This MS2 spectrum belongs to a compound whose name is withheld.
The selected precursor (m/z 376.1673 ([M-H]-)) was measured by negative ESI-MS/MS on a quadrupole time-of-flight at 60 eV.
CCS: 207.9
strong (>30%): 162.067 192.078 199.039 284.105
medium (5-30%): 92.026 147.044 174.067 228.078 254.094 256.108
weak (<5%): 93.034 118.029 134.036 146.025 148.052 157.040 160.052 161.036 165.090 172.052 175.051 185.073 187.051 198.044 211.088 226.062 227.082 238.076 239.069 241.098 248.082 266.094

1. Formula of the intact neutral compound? C22H23N3O3
2. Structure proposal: O=C(Nc1cc(C2CCOCC2)[nH]n1)c1cccc(OCc2ccccc2)c1
